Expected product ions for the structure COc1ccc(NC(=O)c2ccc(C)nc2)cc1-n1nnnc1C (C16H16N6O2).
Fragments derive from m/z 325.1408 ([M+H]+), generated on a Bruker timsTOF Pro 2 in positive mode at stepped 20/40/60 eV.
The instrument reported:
strong (>30%): 92.0506 [C6H6N+] 120.0455 [C7H6NO+] 297.1361
medium (5-30%): 93.0580 [C6H7N+] 162.0672 242.1062 256.1088 279.1255 281.1044 282.1188
weak (<5%): 94.0655 [C6H8N+] 134.0723 253.1093 254.0928 264.1014
